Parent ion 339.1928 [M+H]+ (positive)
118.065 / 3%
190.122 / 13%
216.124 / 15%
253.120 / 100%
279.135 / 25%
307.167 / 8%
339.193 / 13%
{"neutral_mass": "338.1855", "formula": "C18H22N6O", "rdbe": "11", "smiles": "COC1CCN(c2nnc(-c3cc(-c4ccccc4)n[nH]3)n2C)CC1", "instrument": "Orbitrap ID-X", "collision_energy": "NCE 45%"}
